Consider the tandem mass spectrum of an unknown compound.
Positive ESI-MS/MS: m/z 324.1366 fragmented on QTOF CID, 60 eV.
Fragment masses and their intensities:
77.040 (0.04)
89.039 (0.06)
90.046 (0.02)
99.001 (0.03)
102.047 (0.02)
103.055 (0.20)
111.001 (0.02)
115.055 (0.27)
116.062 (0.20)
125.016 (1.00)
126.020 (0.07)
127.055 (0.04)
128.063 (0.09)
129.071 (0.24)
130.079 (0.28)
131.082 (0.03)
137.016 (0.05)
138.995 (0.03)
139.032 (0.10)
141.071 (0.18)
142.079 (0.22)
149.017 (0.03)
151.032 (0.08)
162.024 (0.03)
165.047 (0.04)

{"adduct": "[M+H]+", "neutral_mass": "323.1288", "precursor_ion": "C17H23ClNO3+", "fragments": "142.079 C11H10+, 141.071 C11H9+, 130.079 C10H10+, 129.071 C10H9+, 125.016 C7H6Cl+, 116.062 C9H8+, 115.055 C9H7+, 103.055 C8H7+", "diagnostic_ions": "125.016 = chlorobenzyl", "formula": "C17H22ClNO3", "rdbe": "7", "groups": "amide; benzene ring; aryl chloride", "smiles": "CCOC1CN(C(=O)C2(c3ccccc3Cl)CCOCC2)C1", "name": "1-[4-(2-chlorophenyl)oxane-4-carbonyl]-3-ethoxyazetidine"}
